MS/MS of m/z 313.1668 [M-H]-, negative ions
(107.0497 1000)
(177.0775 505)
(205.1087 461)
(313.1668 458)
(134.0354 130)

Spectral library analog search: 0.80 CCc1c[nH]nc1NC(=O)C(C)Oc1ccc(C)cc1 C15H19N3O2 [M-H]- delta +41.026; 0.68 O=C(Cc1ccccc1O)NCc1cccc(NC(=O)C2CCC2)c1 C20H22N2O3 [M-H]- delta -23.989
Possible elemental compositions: C17H22N4O2 (-0.6 ppm), C9H26N6O4S (+1.4 ppm), C9H24ClFN8O (-1.5 ppm); 16 CHNOPSFCl formulas within 5 ppm
Predicted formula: C17H22N4O2
Q: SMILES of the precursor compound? Cc1cccc(OCCC(=O)Nc2cn[nH]c2C2CCNC2)c1
MS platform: Orbitrap ID-X
Which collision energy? merged NCE 20/30/60
